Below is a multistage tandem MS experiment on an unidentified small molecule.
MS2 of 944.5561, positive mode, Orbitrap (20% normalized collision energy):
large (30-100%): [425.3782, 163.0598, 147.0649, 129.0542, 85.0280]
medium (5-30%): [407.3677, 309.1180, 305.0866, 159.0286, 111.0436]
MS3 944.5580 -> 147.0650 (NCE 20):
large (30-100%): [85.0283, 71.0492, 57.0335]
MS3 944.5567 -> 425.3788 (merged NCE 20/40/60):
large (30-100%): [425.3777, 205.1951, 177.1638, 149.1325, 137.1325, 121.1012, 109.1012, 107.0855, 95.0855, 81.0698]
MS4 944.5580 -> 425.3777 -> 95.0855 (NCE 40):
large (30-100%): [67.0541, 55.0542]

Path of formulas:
C48H82NO17+ -(C42H71NO13)-> C6H11O4+
C48H82NO17+ -(C18H33NO16)-> C30H49O+
What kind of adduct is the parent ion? [M+NH4]+
Formula: C48H78O17
Candidate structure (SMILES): CC1OC(OC2C(OC3C(OC4CCC5(C)C(CCC6(C)C5CC=C5C7CC(C)(C)CC(O)C7(C)CCC56C)C4(C)C)OC(C(=O)O)C(O)C3O)OC(CO)C(O)C2O)C(O)C(O)C1O
Reported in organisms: Pueraria montana, Abrus precatorius
